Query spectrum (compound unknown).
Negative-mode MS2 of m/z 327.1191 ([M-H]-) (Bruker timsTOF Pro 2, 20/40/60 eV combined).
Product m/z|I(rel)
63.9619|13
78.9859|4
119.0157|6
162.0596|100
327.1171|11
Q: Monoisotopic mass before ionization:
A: 328.1257
Q: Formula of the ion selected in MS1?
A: C15H20FN2O3S-
Q: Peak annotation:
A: 162.0596 C6H12NO2S-, 78.9859 CH3O2S-, 63.9619 O2S-
Q: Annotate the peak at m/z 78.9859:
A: CH3O2S-
Q: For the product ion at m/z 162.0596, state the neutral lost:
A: C9H8FNO
Q: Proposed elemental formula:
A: C15H21FN2O3S
Q: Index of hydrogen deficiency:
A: 6
Q: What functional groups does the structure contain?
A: amide, tertiary amine, benzene ring, aryl fluoride
Q: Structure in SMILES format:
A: Cc1cc(CNC(=O)CC2CS(=O)(=O)CCN2C)ccc1F
Q: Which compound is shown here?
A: N-[(4-fluoro-3-methylphenyl)methyl]-2-(4-methyl-1,1-dioxo-1lambda6-thiomorpholin-3-yl)acetamide
